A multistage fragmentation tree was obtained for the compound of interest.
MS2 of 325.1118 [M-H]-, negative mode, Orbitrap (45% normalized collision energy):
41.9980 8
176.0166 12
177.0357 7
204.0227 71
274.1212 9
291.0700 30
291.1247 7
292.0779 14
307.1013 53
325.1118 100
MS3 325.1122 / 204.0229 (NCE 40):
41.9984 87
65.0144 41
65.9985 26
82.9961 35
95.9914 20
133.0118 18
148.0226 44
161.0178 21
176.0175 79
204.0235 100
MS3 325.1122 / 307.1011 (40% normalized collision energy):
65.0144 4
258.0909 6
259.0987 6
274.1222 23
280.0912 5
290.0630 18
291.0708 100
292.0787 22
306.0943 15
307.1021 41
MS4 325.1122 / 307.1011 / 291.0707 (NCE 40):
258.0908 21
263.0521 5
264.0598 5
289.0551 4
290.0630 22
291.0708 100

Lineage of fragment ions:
C17H17N4OS-, minus C8H11N gives C9H6N3OS-
C17H17N4OS-, minus H2O gives C17H15N4S-, minus CH4 gives C16H11N4S-
- Which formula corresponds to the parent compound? C17H18N4OS
- Structure, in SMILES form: Cc1sc(-c2ccn[nH]2)cc1NC(=O)c1cccc(N(C)C)c1
- Which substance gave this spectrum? 3-(DIMETHYLAMINO)-N-[2-METHYL-5-(1H-PYRAZOL-5-YL)THIOPHEN-3-YL]BENZAMIDE
